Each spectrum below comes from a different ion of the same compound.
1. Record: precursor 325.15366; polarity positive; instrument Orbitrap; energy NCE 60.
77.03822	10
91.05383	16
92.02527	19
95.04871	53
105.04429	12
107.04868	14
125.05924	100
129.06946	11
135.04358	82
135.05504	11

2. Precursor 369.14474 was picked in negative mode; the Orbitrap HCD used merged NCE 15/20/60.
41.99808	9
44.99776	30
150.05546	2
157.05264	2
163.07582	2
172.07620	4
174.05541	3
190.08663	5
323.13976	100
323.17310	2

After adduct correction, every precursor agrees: 324.1464 from 325.15366 as [M+H]+; 324.1465 from 369.14474 as [M+HCOO]-.
Formula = C19H20N2O3
Fragments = from the [M+H]+ precursor, 135.04358 C8H7O2+, 107.04868 C7H7O+, 95.04871 C6H7O+, 92.02527 C6H4O+, 91.05383 C7H7+
Smiles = C1(NC(=O)c2cccc(OC)c2)CCC(=O)NC1c1ccccc1
